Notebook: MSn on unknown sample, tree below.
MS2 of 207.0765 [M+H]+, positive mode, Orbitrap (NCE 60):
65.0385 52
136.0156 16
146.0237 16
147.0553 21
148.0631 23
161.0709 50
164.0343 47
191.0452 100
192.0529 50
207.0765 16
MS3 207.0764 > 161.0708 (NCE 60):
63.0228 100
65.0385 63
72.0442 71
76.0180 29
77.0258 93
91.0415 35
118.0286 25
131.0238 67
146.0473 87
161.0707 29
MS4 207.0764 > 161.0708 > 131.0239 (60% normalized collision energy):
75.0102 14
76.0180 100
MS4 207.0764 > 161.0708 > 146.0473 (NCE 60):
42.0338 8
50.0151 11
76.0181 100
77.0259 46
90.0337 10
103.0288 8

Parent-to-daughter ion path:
C10H11N2O3+ -(CH2O2)-> C9H9N2O+ -(C2H6)-> C7H3N2O+
C10H11N2O3+ -(CH2O2)-> C9H9N2O+ -(CH3)-> C8H6N2O+
Give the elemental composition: C10H10N2O3. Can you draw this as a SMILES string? N(C)(C)c1nc2cc(C(=O)O)ccc2o1.
